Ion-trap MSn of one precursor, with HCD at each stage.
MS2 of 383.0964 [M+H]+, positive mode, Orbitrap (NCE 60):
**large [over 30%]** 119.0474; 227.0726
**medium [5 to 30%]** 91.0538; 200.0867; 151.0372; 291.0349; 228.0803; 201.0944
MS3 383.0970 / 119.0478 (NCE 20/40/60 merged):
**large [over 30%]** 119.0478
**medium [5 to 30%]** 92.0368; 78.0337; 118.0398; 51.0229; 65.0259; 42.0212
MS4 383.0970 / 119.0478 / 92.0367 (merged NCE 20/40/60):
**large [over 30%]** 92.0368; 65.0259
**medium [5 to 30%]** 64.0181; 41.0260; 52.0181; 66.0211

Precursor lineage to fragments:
C19H16FN4O2S+, minus C13H11FNO2S gives C6H5N3+, minus CHN gives C5H4N2+
FORMULA	C19H15FN4O2S
SMILES	O=S(=O)(c1ccc2nncn2c1)N(Cc1ccccc1)c1cccc(F)c1
NAME	N-BENZYL-N-(3-FLUOROPHENYL)-[1,2,4]TRIAZOLO[4,3-A]PYRIDINE-6-SULFONAMIDE
